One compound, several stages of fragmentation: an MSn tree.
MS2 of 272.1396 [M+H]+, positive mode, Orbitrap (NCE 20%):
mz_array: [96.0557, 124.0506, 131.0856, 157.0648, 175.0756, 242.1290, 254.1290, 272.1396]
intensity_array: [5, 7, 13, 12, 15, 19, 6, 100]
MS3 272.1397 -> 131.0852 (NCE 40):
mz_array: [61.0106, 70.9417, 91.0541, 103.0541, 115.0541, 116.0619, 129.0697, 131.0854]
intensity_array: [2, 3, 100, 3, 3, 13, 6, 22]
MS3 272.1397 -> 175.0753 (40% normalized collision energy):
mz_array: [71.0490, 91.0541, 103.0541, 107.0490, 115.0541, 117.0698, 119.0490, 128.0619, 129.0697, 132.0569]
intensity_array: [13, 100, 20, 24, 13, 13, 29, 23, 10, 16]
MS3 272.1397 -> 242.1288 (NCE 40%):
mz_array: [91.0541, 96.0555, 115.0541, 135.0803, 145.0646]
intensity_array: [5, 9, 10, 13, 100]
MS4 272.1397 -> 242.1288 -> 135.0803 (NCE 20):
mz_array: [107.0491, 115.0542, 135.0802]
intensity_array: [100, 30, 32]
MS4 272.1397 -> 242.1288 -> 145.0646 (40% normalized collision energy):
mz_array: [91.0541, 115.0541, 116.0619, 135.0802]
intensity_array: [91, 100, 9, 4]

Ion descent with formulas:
C15H18N3O2+ -(C5H7N3O2)-> C10H11+
C15H18N3O2+ -(C4H7N3)-> C11H11O2+
C15H18N3O2+ -(CH2O)-> C14H16N3O+ -(C5H5N3)-> C9H11O+
C15H18N3O2+ -(CH2O)-> C14H16N3O+ -(C4H7N3)-> C10H9O+
Write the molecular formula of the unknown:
C15H17N3O2
Which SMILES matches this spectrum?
Cn1cc(NC(=O)c2cccc(C3CCOC3)c2)cn1
Record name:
N-(1-methyl-1H-pyrazol-4-yl)-3-(oxolan-3-yl)benzamide
